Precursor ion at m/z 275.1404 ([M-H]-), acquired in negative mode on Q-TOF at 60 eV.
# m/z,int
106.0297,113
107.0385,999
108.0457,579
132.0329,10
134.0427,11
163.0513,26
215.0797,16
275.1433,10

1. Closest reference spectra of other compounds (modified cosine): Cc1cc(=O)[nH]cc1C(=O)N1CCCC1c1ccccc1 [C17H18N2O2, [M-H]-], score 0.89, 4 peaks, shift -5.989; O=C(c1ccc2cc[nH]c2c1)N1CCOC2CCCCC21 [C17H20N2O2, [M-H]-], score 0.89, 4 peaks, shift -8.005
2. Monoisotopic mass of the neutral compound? 276.1474
3. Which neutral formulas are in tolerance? C15H20N2O3 (+1.0 ppm), C10H20F4N2O2 (+5.7 ppm), C15H23ClF2 (+7.4 ppm), C13H17FN6 (-8.0 ppm); 14 CHNOPSFCl formulas within 10 ppm
4. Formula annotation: C15H20N2O3
5. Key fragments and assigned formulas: 108.0457 C6H6NO-, 107.0385 C6H5NO-, 106.0297 C6H4NO-
6. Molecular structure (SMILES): C12(CCCC1)CN(C(=O)c1c[nH]c(=O)cc1C)CCO2
